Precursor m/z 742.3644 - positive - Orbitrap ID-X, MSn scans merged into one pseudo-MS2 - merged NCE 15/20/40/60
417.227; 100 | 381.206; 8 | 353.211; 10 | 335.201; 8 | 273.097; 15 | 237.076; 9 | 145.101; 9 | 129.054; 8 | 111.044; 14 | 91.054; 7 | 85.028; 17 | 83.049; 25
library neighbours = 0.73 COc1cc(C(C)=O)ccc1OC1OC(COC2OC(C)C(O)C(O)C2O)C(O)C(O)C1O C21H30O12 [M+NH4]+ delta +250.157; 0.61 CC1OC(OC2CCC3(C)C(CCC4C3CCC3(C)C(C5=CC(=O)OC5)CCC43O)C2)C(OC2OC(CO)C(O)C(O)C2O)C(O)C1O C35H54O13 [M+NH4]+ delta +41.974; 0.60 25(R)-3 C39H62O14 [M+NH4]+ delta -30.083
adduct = [M+NH4]+
formula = C36H52O15
fragments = 417.227 C24H33O6+, 85.028 C4H5O2+, 83.049 C5H7O+
class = Lipids and lipid-like molecules > Steroids and steroid derivatives > Steroid lactones
np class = Terpenoids; Steroids; Bufadienolides
groups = aldehyde, alcohol, glycoside, steroid-type tetracycle
smiles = CC1OC(OC2CCC3(C=O)C4CCC5(C)C(c6ccc(=O)oc6)CCC5(O)C4CCC3(O)C2)C(O)C(O)C1OC1OC(CO)C(O)C(O)C1O
name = Hellebrin
main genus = Helleborus
